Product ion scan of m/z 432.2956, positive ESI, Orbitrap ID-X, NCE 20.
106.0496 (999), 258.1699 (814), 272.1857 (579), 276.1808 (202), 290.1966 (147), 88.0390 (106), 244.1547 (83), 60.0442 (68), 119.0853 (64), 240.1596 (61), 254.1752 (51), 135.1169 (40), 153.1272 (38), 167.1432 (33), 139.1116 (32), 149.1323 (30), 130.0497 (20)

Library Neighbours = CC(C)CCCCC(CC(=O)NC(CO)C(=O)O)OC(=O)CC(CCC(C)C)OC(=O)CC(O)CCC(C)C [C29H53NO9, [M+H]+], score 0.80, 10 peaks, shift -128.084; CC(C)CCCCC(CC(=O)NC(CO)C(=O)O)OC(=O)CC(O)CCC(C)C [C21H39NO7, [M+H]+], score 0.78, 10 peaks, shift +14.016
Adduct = [M+H]+
Formula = C22H41NO7
Fragments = 272.1857 C14H26NO4+, 258.1699 C13H24NO4+, 106.0496 C3H8NO3+
Rdbe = 3
Class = Carboxylic acids and derivatives / Amino acids, peptides, and analogues
Smiles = CC(C)CCCCC(CC(=O)NC(CO)C(=O)O)OC(=O)CC(O)CCC(C)CC
